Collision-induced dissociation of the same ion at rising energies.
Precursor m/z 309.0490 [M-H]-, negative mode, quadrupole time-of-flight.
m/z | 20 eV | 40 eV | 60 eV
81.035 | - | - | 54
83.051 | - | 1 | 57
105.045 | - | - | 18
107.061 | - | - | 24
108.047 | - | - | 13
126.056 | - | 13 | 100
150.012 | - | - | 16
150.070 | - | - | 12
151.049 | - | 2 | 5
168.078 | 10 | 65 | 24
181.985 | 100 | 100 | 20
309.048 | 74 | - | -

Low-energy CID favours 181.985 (C6H4N3S2-), whereas high-energy CID favours 126.056 (C6H8NO2-).
{"fragments": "181.985 C6H4N3S2-, 150.012 C6H4N3S-, 126.056 C6H8NO2-, 108.047 C6H6NO-, 83.051 C5H7O-, 81.035 C5H5O-", "formula": "C12H14N4O2S2", "smiles": "NC(=O)CCCCC(=O)Nc1nc(-c2cccs2)ns1"}
